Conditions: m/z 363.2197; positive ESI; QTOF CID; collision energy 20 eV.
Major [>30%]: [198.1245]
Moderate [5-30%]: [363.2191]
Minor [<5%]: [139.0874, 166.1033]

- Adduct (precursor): [M+H]+
- What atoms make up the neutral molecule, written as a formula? C19H27FN4O2
- Putative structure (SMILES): c1(C2CCN(C(=O)NC3CCN(CC(=O)NC)CC3)C2)ccc(F)cc1
